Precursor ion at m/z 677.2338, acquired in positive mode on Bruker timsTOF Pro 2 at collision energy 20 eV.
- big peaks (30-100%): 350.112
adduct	[2M+Na]+
formula	C17H17N3O4
precursor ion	C34H34N6NaO8+
fragments	350.112 C17H17N3NaO4+
